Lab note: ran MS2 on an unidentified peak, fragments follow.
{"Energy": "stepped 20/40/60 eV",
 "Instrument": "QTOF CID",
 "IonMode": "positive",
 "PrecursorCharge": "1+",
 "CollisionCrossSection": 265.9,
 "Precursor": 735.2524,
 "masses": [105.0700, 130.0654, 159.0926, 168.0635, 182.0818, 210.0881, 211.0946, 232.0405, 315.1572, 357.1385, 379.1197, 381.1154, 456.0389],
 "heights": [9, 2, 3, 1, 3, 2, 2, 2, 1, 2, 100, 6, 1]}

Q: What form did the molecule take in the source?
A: [2M+Na]+
Q: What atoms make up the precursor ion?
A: C36H40N8NaO4S2+
Q: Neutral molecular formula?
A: C18H20N4O2S
Q: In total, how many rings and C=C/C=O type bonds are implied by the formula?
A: 11
Q: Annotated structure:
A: Cc1cccc(C)c1-n1nnnc1CS(=O)(=O)Cc1ccc(C)cc1
Q: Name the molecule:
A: 1-(2,6-dimethylphenyl)-5-{[(4-methylphenyl)methanesulfonyl]methyl}-1H-1,2,3,4-tetrazole
